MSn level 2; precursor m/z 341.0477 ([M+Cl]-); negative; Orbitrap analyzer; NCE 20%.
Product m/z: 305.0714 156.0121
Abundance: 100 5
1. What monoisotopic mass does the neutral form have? 306.0787
2. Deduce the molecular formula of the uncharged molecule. C13H14N4O3S
3. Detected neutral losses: ClH (hydrogen chloride) to 305.0714
4. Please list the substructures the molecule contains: amide, sulfonamide, benzene ring
5. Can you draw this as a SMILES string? O=C(NCCNS(=O)(=O)c1ccccc1)c1cnccn1
